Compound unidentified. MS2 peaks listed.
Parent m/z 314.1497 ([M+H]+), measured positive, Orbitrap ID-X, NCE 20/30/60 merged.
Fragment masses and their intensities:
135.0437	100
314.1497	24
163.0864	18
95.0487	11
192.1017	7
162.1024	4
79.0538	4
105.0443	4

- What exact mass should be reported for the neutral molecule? 313.1426
- Can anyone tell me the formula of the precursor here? C17H20N3O3+
- Formula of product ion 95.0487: C6H7O+
- Substructure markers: 135.0437 = methylenedioxybenzyl or methoxybenzoyl
- Anyone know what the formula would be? C17H19N3O3
- SMILES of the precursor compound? COc1ccccc1C(=O)NCCCNC(=O)c1ccccn1
